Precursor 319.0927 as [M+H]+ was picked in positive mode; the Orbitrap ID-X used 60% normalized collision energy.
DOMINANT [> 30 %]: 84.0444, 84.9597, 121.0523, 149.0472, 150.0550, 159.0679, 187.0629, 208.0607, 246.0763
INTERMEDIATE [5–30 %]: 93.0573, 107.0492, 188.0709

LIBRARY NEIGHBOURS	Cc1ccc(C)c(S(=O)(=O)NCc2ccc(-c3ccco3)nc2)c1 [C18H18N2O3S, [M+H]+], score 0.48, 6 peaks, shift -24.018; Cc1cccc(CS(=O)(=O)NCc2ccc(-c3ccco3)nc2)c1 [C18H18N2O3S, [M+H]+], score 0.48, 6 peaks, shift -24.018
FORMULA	C15H14N2O6
GROUPS	carboxylic acid; lactam; imide; benzene ring
SMILES	c1ccc2c(c1OCC(=O)O)CN(C1CCC(=O)NC1=O)C2=O
